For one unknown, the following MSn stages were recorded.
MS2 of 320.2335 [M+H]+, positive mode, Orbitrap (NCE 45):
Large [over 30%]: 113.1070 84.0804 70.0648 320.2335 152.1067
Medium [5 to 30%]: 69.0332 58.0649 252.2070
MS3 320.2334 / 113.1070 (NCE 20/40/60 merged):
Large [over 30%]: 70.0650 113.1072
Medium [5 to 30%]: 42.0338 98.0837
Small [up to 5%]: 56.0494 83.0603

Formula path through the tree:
C18H30N3O2+, minus C12H17NO2 gives C6H13N2+
Formula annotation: C18H29N3O2
Structure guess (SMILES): CN1CCN(CC#CCOC2CCN(C(=O)C3CC3)CC2)CC1
